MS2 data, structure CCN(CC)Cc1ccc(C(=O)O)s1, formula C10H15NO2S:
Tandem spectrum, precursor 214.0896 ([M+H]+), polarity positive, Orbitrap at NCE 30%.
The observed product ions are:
72.0805/4 C4H10N+
97.0104/8 C5H5S+
113.0053/7 C5H5OS+
141.0002/100 C6H5O2S+
